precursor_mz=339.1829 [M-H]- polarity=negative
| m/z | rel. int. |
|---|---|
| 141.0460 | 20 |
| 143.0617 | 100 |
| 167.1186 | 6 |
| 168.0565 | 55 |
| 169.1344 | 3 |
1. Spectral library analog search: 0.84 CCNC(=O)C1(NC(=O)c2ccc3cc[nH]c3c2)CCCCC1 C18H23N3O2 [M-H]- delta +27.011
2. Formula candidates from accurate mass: C19H24N4O2 (+0.7 ppm), C16H30F2O3S (+5.3 ppm), C16H28N4O2S (-9.2 ppm); 37 CHNOPSFCl formulas within 10 ppm
3. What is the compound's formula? C19H24N4O2
4. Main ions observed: 168.0565 C10H6N3-, 143.0617 C9H7N2-, 141.0460 C9H5N2-
5. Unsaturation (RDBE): 10
6. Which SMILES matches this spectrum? CCCNC(=O)C1CCN(C(=O)c2ccccc2-c2ncc[nH]2)CC1
7. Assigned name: 1-[2-(1H-imidazol-2-yl)benzoyl]-N-propylpiperidine-4-carboxamide
8. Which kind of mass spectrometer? Bruker timsTOF Pro 2
9. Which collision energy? 60 eV
10. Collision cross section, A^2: 179.7
